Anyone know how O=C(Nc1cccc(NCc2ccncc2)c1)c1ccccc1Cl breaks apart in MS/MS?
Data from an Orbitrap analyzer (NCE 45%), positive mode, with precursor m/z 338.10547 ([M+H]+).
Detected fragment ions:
80.04939 44 C5H6N+
93.05727 100 C6H7N+
109.05228 2
138.99460 93 C7H4ClO+
147.05541 3 C8H7N2O+
183.09186 3 C12H11N2+
198.10272 11 C12H12N3+
199.11055 8
201.10229 2
211.08679 88 C13H11N2O+
259.06331 13 C14H12ClN2O+
338.10580 4 C19H17ClN3O+
